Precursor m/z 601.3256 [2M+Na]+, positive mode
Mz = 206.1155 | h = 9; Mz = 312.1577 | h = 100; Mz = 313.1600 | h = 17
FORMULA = C17H23NO3
PRECURSOR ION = C34H46N2NaO6+
FRAGMENTS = 312.1577 C17H23NNaO3+; 206.1155 C10H17NNaO2+
SMILES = CN(CC1(O)CCCC1)C(=O)C1CCc2ccccc2O1
NAME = N-[(1-hydroxycyclopentyl)methyl]-N-methyl-3,4-dihydro-2H-1-benzopyran-2-carboxamide
INSTRUMENT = Bruker timsTOF Pro 2
COLLISION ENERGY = 60 eV
CCS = 234.8
